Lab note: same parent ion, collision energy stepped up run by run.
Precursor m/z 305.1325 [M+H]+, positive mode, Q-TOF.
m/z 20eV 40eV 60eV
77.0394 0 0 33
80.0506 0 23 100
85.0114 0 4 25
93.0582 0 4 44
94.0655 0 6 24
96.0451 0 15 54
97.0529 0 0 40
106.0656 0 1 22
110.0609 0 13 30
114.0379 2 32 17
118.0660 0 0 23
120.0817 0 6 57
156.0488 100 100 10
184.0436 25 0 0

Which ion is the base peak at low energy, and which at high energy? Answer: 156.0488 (C7H10NOS+) and 80.0506 (C5H6N+), respectively.
{"formula": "C16H20N2O2S", "smiles": "CCN(C(=O)C(C)SCc1cc(C)on1)c1ccccc1"}
